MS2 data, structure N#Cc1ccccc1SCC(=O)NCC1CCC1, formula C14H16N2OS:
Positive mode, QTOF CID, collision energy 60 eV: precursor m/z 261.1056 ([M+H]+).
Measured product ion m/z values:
69.0705 = 45 C5H9+, 75.0231 = 55 C6H3+, 77.0387 = 999 C6H5+, 84.0452 = 41 C4H6NO+, 102.0340 = 139 C7H4N+, 104.0496 = 616 C7H6N+, 105.0332 = 129, 108.0031 = 59 C6H4S+, 116.0503 = 166, 121.0110 = 489 C7H5S+, 146.0056 = 66 C8H4NS+, 148.0220 = 237 C8H6NS+
Collision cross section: 159.8
